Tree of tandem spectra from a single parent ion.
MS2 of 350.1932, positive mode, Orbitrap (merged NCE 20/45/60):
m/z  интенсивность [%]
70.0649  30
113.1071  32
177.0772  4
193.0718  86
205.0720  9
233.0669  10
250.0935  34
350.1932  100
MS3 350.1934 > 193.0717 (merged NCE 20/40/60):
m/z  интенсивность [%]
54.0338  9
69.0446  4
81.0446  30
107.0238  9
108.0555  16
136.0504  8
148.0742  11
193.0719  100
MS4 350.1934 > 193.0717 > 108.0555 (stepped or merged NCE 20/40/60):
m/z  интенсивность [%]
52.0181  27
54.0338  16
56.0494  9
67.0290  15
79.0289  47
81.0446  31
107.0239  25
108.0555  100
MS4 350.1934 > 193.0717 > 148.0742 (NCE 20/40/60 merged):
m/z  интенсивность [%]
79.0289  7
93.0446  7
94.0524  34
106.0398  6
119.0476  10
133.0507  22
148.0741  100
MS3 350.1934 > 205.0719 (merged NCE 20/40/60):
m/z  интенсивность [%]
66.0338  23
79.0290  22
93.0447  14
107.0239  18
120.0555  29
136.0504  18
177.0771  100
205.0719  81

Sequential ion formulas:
C15H24N7O3+ -(C7H15N3O)-> C8H9N4O2+ -(CHO2)-> C7H8N4+
C15H24N7O3+ -(C6H15N3O)-> C9H9N4O2+
Ion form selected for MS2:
[M+H]+
Formula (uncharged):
C15H23N7O3
Top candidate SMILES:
CN1CCN(Cc2nc3c(c(=O)n(C)c(=O)n3C)n2CC(N)=O)CC1
Compound:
2-[1,3-dimethyl-8-[(4-methylpiperazin-1-yl)methyl]-2,6-dioxopurin-7-yl]acetamide
